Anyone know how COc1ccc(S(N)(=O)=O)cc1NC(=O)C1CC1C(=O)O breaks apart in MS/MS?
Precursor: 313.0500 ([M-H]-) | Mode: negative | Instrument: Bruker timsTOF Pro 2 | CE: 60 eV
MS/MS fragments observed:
77.9660	17	NO2S-
78.9737	3	HNO2S-
79.9821	15	H2NO2S-
94.0300	12	C5H4NO-
106.0308	13
117.0214	9
118.0299	17	C7H4NO-
121.0406	29
122.0251	19
133.0170	50
134.0248	100
157.0534	5
169.9923	12	C6H4NO3S-
186.0104	5	C6H6N2O3S-
212.9980	19	C7H5N2O4S-
Ion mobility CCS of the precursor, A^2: 164.3
